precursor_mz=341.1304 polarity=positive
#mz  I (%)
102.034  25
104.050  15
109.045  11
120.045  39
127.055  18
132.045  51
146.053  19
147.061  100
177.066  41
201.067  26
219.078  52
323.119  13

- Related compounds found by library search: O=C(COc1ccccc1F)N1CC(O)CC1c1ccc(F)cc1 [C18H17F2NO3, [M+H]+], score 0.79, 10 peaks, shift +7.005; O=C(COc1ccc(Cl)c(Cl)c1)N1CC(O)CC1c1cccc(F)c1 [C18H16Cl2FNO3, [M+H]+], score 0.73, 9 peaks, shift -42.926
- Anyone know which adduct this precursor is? [M+H]+
- Anyone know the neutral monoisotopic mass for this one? 340.1223
- Which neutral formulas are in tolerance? C14H21ClN6S (-1.7 ppm), C10H19F2N6O3P (+2.0 ppm), C19H17FN2O3 (+2.4 ppm), C16H24ClF3S (-2.4 ppm), C22H16N2O2 (+5.7 ppm); 71 CHNOPSFCl formulas within 10 ppm
- What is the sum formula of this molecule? C19H17FN2O3
- Which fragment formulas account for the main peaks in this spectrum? 323.119 C19H16FN2O2+, 219.078 C11H11N2O3+, 147.061 C10H8F+, 146.053 C10H7F+, 102.034 C7H4N+
- Detected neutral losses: H2O (water) to 323.119
- Any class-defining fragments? 109.045 = fluorobenzyl
- Enter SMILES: c1ccc(F)cc1C1CC(O)CN1C(=O)COc1ccccc1C#N
- Name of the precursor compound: 2-{2-[2-(3-fluorophenyl)-4-hydroxypyrrolidin-1-yl]-2-oxoethoxy}benzonitrile
- Instrument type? Bruker timsTOF Pro 2
- Which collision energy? 20/40/60 eV combined
- CCS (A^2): 176.9
